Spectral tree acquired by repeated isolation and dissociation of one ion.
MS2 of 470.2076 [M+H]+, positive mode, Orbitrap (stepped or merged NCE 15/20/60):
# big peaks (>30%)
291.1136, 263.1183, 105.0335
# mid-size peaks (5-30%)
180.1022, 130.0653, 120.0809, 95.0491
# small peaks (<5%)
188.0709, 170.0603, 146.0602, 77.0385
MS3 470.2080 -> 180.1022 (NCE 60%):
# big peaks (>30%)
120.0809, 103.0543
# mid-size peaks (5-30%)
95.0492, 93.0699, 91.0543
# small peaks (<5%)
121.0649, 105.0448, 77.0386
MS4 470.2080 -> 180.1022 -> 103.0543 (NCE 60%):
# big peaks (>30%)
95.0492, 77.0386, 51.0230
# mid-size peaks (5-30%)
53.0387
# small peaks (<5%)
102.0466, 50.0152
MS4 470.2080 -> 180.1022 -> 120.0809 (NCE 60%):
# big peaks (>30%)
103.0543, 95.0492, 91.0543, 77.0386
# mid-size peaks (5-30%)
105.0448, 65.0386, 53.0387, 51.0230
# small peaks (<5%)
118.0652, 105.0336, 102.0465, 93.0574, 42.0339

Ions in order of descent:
C28H28N3O4+ -(C18H14N2O2)-> C10H14NO2+ -(C2H7NO2)-> C8H7+
C28H28N3O4+ -(C18H14N2O2)-> C10H14NO2+ -(C2H4O2)-> C8H10N+
Molecular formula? C28H27N3O4. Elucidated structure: COC(=O)C(Cc1ccccc1)NC(=O)C(Cc1c[nH]c2ccccc12)NC(=O)c1ccccc1.
